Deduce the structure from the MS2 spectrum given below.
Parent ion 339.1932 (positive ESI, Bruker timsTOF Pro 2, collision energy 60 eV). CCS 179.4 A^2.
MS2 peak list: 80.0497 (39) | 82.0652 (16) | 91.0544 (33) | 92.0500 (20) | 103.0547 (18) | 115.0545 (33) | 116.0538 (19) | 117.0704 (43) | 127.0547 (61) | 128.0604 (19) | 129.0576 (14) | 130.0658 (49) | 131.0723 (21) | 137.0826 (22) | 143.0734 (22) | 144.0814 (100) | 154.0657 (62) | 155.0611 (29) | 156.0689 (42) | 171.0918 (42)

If [M+H]+ is correct, the neutral compound is 339.1932 - 1.0073 = 338.1859 Da.
Within 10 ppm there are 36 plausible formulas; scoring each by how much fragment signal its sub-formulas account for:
C18H22N6O +1.2 ppm, 92%
C15H23FN6O2 -2.2 ppm, 82%
C15H26N6OS -8.7 ppm, 84%
Result: C18H22N6O explains the most MS/MS signal at +1.2 ppm, RDBE 11.
Fragment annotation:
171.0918 C11H11N2+, loss of C7H12N4O
156.0689 C10H8N2+, loss of C8H15N4O
155.0611 C10H7N2+, loss of C8H16N4O
154.0657 C11H8N+, loss of C7H15N5O
137.0826 C6H9N4+, loss of C12H14N2O
92.0500 C6H6N+, loss of C12H17N5O
91.0544 C7H7+, loss of C11H16N6O
82.0652 C5H8N+, loss of C13H15N5O
80.0497 C5H6N+, loss of C13H17N5O
Record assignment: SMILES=c1(-c2[nH]ncc2CN2CC(OC)C(c3c[nH]nn3)C2)cccc(C)c1; formula=C18H22N6O
